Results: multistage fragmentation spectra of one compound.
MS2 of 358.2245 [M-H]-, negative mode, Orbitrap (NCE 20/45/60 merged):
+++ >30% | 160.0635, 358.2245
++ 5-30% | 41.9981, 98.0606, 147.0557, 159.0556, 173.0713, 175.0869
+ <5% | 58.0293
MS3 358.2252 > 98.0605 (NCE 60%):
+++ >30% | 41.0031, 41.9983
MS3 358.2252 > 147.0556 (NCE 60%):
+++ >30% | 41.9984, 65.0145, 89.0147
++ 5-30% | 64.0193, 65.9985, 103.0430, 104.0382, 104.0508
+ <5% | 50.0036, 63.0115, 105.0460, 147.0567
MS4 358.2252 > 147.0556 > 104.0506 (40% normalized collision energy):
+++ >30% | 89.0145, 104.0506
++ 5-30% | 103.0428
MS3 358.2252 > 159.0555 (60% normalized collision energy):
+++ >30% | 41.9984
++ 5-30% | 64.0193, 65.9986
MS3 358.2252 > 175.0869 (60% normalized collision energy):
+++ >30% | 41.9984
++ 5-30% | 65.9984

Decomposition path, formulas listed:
C19H28N5O2- -(C14H20N4O)-> C5H8NO-
C19H28N5O2- -(C11H21N3O)-> C8H7N2O- -(CHNO)-> C7H6N-
C19H28N5O2- -(C10H21N3O)-> C9H7N2O-
C19H28N5O2- -(C9H17N3O)-> C10H11N2O-
Q: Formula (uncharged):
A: C19H29N5O2
Q: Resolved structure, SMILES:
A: Cc1[nH]c(=O)c(C#N)c(C)c1CCC(=O)NCC(C)N1CCN(C)CC1
